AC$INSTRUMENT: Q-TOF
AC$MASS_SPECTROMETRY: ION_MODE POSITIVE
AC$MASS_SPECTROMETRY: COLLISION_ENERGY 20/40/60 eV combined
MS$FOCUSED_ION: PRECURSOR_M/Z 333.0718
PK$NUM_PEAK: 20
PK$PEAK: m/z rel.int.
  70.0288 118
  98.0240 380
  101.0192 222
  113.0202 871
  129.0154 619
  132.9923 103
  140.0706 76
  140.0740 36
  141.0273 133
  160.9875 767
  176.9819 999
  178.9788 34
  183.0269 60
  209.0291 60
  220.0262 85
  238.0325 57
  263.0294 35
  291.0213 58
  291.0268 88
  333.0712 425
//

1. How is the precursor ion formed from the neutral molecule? [M+H]+
2. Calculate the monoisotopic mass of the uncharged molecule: 332.0642
3. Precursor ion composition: C13H15F2N2O4S+
4. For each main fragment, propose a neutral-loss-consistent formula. 176.9819 C6H3F2O2S+, 113.0202 C6H3F2+, 98.0240 C4H4NO2+
5. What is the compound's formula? C13H14F2N2O4S
6. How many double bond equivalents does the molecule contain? 7
7. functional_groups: imide, sulfonamide, benzene ring, aryl fluoride
8. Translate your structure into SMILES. CC(C)N1C(=O)CC(NS(=O)(=O)c2ccc(F)cc2F)C1=O
